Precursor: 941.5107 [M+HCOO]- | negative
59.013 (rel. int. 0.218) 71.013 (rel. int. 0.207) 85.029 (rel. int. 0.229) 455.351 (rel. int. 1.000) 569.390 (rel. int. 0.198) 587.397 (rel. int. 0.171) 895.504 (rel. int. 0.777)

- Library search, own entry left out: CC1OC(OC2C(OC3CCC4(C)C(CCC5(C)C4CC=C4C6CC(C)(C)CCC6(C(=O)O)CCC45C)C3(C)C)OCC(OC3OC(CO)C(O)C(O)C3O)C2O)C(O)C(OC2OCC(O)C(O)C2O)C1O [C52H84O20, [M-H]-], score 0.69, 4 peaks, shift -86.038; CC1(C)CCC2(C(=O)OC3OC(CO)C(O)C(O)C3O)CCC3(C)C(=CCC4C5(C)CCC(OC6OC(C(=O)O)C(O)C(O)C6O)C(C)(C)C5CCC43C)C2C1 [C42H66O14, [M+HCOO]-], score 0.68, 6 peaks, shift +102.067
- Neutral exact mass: 896.5133
- Determine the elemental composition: C47H76O16
- Give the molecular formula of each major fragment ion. 895.504 C47H75O16-; 455.351 C30H47O3-; 85.029 C4H5O2-; 71.013 C3H3O2-; 59.013 C2H3O2-
- Predicted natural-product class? Terpenoids / Triterpenoids / Oleanane triterpenoids
- 2D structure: CC1OC(OC2C(OC3CCC4(C)C(CCC5(C)C4CC=C4C6CC(C)(C)CCC6(C(=O)O)CCC45C)C3(C)C)OCC(OC3OC(CO)C(O)C(O)C3O)C2O)C(O)C(O)C1O
- Putative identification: Hederacolchiside A1
- Where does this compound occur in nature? Serjania salzmanniana, Pulsatilla chinensis
- Which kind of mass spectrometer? Orbitrap ID-X
- Which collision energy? NCE 15/20/60 merged
